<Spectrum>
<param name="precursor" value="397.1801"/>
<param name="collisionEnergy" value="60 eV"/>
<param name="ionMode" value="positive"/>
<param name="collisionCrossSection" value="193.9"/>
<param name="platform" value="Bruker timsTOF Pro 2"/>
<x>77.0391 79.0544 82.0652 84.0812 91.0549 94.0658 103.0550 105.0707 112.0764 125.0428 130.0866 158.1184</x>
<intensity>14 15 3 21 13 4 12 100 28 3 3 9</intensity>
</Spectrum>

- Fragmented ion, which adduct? [M+H]+
- What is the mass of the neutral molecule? 396.1719
- Annotated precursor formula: C19H29N2O5S+
- Which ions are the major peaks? 112.0764 C6H10NO+, 105.0707 C8H9+, 84.0812 C5H10N+
- Interpret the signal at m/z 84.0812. C5H10N+
- Neutral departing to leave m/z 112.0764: C13H19NO4S
- Which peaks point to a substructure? 84.0812 = tetrahydropyridinium (piperidine type); 77.0391 = phenyl
- Best-fit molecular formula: C19H28N2O5S
- Sum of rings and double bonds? 7
- Key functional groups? ester, amide, sulfonamide, benzene ring, piperidine
- Inferred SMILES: CCOC(=O)C1CCN(C(=O)CCNS(=O)(=O)c2cc(C)ccc2C)CC1
